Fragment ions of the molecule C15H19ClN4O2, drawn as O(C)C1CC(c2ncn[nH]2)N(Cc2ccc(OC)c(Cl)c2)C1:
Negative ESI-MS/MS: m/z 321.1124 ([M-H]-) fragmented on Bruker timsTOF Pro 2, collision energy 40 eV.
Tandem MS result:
81.035 44
118.030 20
118.041 12
120.056 28
134.060 11
151.991 100
154.005 13
196.018 15
